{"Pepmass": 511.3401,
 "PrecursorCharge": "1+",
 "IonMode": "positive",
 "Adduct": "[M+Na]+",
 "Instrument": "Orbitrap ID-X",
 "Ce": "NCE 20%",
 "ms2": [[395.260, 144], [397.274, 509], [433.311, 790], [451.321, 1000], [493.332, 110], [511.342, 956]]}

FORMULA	C30H48O5
PRECURSOR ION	C30H48NaO5+
FRAGMENTS	493.332 C30H46NaO4+; 451.321 C30H43O3+; 433.311 C30H41O2+; 397.274 C26H37O3+; 395.260 C26H35O3+
CLASS	Triterpenoids
SMILES	CC1CC(C(O)C(C)(C)O)OC2CC3(C)C(=C12)CC(O)C1C2(C)CCC(=O)C(C)(C)C2CCC13C
NAME	alisol F
